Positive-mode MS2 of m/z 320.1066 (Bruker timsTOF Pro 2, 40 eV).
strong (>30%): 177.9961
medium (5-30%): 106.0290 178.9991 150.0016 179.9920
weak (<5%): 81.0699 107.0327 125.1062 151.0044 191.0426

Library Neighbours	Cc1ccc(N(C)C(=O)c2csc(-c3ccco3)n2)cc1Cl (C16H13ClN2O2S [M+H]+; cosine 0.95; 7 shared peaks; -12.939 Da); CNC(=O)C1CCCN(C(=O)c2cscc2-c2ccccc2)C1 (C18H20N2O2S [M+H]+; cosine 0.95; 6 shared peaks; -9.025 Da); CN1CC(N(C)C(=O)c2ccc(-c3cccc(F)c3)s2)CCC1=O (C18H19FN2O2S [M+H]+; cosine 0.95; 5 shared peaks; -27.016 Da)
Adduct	[M+H]+
Candidate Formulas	C15H17N3O3S (+0.8 ppm), C11H16F2N5O2P (-5.2 ppm), C7H16ClF2N7O3 (+6.9 ppm), C10H23FNO5PS (-7.9 ppm); 60 CHNOPSFCl formulas within 10 ppm
Formula	C15H17N3O3S
Fragments	177.9961 C8H4NO2S+, 150.0016 C7H4NOS+, 106.0290 C6H4NO+
Groups	amide; piperidine; furan; thiazole
Smiles	CC1CCC(C(N)=O)CN1C(=O)c1csc(-c2ccco2)n1
